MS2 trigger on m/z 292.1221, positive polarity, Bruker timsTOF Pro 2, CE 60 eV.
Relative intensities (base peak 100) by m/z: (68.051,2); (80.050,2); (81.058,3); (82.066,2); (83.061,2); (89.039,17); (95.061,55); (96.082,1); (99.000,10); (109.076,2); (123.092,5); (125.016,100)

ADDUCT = [M+H]+
PRECURSOR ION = C15H19ClN3O+
FRAGMENTS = 125.016 C7H6Cl+; 123.092 C7H11N2+; 95.061 C5H7N2+; 89.039 C7H5+
DIAGNOSTIC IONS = 125.016 = chlorobenzyl
FORMULA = C15H18ClN3O
GROUPS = amide, benzene ring, pyrazole, aryl chloride
SMILES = Cn1cc(CCCNC(=O)Cc2ccc(Cl)cc2)cn1
NAME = 2-(4-chlorophenyl)-N-[3-(1-methyl-1H-pyrazol-4-yl)propyl]acetamide
